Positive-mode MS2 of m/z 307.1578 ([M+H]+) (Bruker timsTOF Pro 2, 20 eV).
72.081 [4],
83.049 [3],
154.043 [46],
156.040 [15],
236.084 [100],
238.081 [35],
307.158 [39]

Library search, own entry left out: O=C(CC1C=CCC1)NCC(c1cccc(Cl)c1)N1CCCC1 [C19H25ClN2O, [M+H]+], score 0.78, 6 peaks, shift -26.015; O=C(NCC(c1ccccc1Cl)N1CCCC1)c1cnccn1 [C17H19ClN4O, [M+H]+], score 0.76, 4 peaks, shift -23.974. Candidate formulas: C14H26O5S (+1.4 ppm), C17H23ClN2O (+2.1 ppm), C8H19FN10S (+2.1 ppm), C12H20F6N2 (-8.3 ppm), C10H19F5N4O (+8.6 ppm); 28 CHNOPSFCl formulas within 10 ppm. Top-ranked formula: C17H23ClN2O. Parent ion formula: C17H24ClN2O+. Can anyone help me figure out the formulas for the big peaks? 236.084 C13H15ClNO+; 154.043 C8H9ClN+; 72.081 C4H10N+. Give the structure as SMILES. C1(C(=O)NCC(c2ccccc2Cl)N2CCCC2)CCC1.
